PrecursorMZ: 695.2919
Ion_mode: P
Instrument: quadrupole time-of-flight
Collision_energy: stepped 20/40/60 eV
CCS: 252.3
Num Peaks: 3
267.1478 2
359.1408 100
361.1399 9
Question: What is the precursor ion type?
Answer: [2M+Na]+
Question: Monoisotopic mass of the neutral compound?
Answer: 336.1508
Question: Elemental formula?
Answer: C17H24N2O3S
